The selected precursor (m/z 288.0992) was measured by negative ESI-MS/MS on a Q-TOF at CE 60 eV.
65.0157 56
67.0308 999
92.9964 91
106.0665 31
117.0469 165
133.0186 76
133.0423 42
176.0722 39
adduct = [M-H]-
candidate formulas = C14H15N3O4 (+0.8 ppm), C11H19ClF3NO2 (+2.9 ppm), C10H22F2NO2PS (-4.2 ppm), C12H20NO5P (-5.0 ppm), C14H15F4NO (-8.6 ppm); 31 CHNOPSFCl formulas within 10 ppm
formula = C14H15N3O4
precursor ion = C14H14N3O4-
fragments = 133.0423 C7H5N2O-; 133.0186 C7H3NO2-; 117.0469 C7H5N2-; 67.0308 C3H3N2-; 65.0157 C3HN2-
rdbe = 9
groups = carboxylic acid; amide; piperidine; furan; pyrazole
smiles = C(=O)(O)c1cnn(C2CCCN(C(=O)c3ccco3)C2)c1
